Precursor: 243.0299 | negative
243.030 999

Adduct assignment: [M-H]-. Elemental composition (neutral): C13H8O5. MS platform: Orbitrap ID-X. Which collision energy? NCE 20%.
